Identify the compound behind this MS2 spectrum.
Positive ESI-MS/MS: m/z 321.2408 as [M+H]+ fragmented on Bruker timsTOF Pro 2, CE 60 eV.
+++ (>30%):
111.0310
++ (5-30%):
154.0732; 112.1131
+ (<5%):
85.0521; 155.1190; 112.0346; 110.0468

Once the [M+H]+ adduct is accounted for, M = 321.2408 - 1.0073 = 320.2335 Da.
We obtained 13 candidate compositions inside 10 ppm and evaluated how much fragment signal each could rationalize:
C16H28N6O +3.3 ppm, 98%
C16H36N2S2 +4.8 ppm, 93%
C15H32N2O5 +7.5 ppm, 97%
Same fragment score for C16H28N6O and C15H32N2O5; reported formula C16H28N6O (error +3.3 ppm, RDBE 6).
My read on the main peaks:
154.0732 C5H8N5O+, loss of C11H21N
112.1131 C7H14N+, loss of C9H15N5O
111.0310 C3H3N4O+, loss of C13H26N2
85.0521 C2H5N4+, loss of C14H24N2O
Fragment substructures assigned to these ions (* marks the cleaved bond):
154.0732 *CCNC(=O)Nc1ncn(*)n1
112.1131 *CCN1CCCCC1
111.0310 *C(=O)Nc1ncn(*)n1
85.0521 *Nc1ncn(*)n1
Spectrum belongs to 3-(1-cyclohexyl-1H-1,2,4-triazol-3-yl)-1-[2-(piperidin-1-yl)ethyl]urea (C16H28N6O); structure given as O=C(NCCN1CCCCC1)Nc1ncn(C2CCCCC2)n1.
